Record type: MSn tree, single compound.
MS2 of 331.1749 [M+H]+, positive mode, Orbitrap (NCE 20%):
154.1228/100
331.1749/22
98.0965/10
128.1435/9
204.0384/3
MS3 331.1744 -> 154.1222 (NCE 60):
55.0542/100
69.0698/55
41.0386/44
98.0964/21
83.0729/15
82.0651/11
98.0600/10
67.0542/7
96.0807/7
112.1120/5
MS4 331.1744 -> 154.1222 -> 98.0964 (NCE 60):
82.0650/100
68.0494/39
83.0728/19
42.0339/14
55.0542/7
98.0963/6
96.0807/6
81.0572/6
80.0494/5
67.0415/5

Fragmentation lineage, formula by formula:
C15H22F3N4O+ -(C6H6F3N3)-> C9H16NO+ -(C3H4O)-> C6H12N+
Formula: C15H21F3N4O
Smiles: CC1CCN(C(=O)NCc2nccc(C(F)(F)F)n2)CC1(C)C
